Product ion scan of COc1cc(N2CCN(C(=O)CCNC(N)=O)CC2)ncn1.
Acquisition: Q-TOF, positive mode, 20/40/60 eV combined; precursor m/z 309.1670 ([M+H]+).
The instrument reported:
masses = [111.0558, 115.0511, 137.0686, 138.0668, 152.0825, 178.0980, 195.1247, 237.1355, 249.1353, 266.1621, 292.1418, 309.1679];
heights = [28.0, 2.6, 5.2, 4.2, 46.6, 9.0, 56.8, 3.1, 20.6, 39.1, 100.0, 8.4];
ann = ["C5H7N2O+", "C4H7N2O2+", "", "C6H8N3O+", "C7H10N3O+", "C9H12N3O+", "C9H15N4O+", "C11H17N4O2+", "C12H17N4O2+", "C12H20N5O2+", "C13H18N5O3+", "C13H21N6O3+"]
